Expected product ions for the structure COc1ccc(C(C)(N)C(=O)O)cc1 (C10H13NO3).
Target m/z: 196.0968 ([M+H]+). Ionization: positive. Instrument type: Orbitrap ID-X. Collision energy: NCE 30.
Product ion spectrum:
43.018; 7 C2H3O+
70.065; 2
107.000; 7
133.065; 100 C9H9O+
151.075; 12 C9H11O2+
179.070; 13 C10H11O3+
